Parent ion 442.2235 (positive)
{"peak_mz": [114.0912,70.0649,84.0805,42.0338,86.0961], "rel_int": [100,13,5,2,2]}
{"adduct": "[M+H]+", "candidate_formulas": "C26H27N5O2 (-0.6 ppm), C17H29FN9O2P (-0.8 ppm), C15H32FN7O5S (-1.7 ppm); 53 CHNOPSFCl formulas within 5 ppm", "formula": "C26H27N5O2", "precursor_ion": "C26H28N5O2+", "class": "Quinolines and derivatives", "smiles": "c1ccc(-c2nn3c(c2-c2ccnc4cc(OCCN5CCOCC5)ccc24)CCC3)nc1", "name": "Quinoline, 4-[5,6-dihydro-2-(2-pyridinyl)-4H-pyrrolo[1,2-b]pyrazol-3-yl]-7-[2-(4-morpholinyl)ethoxy]-", "instrument": "Orbitrap ID-X", "collision_energy": "60% (normalized)"}
